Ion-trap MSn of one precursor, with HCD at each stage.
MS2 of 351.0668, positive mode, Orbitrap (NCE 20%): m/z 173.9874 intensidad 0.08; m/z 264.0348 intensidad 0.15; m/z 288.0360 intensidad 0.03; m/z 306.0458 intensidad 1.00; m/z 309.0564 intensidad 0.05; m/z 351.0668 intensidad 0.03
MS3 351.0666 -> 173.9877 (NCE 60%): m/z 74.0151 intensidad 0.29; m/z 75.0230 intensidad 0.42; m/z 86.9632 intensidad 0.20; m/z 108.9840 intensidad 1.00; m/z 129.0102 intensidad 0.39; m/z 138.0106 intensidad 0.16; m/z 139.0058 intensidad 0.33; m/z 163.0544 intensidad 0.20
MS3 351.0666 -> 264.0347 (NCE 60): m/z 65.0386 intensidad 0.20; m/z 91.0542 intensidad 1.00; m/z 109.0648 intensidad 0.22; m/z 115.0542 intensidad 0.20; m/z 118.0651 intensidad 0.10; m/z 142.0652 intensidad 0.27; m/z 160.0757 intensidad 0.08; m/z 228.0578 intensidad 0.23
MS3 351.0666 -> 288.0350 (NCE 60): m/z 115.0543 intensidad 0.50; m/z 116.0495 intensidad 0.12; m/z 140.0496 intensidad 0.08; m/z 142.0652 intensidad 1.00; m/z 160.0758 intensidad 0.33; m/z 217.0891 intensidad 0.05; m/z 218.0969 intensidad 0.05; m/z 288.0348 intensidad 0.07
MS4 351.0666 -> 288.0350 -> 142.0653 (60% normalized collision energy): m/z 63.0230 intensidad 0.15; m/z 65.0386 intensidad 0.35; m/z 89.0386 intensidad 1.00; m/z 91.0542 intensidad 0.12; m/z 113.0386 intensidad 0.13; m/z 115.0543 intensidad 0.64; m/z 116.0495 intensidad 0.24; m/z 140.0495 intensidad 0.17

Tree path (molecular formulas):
C17H17Cl2N2O2+ -(C10H11NO2)-> C7H6Cl2N+
C17H17Cl2N2O2+ -(C3H5NO2)-> C14H12Cl2N+
C17H17Cl2N2O2+ -(CH5NO2)-> C16H12Cl2N+ -(C6H4Cl2)-> C10H8N+
The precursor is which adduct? [M+H]+. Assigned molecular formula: C17H16Cl2N2O2. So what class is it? Carbonyl compounds. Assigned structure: c1cc(C(C)=O)c(NC(C(N)=O)c2c(Cl)cccc2Cl)cc1C. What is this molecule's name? loviride.
